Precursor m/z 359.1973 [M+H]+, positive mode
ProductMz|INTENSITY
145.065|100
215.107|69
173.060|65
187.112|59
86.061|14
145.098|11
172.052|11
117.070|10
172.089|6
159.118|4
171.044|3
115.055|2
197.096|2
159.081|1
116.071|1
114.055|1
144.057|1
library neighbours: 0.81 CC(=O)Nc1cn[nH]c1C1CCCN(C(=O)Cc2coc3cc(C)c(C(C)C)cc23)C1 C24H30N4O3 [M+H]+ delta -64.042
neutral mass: 358.1893
formula: C20H26N2O4
smiles: CNC(=O)C1CN(C(=O)Cc2coc3cc(C)c(C(C)C)cc23)CCO1
instrument: Bruker timsTOF Pro 2
collision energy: 40 eV
ccs: 186.6
